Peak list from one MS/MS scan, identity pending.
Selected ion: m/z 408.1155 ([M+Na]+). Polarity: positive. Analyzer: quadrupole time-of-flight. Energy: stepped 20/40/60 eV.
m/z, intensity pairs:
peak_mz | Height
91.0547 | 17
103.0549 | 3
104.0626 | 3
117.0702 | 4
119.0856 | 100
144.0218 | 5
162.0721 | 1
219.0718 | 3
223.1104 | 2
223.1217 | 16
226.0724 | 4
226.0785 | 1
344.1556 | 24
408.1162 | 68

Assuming [M+Na]+, what neutral mass results? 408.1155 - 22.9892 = 385.1263 Da.
Accurate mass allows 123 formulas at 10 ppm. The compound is C20H20FN3O2S (+0.7 ppm, 12 rings plus double bonds).
Fragment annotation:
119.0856 C9H11+, loss of C11H9FN3NaO2S
117.0702 C9H9+, loss of C11H11FN3NaO2S
91.0547 C7H7+, loss of C13H13FN3NaO2S; benzyl/tropylium
The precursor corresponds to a C20H20FN3O2S species with structure Cc1ccc(C)c(CS(=O)(=O)c2nnc(-c3ccccc3F)n2C2CC2)c1.
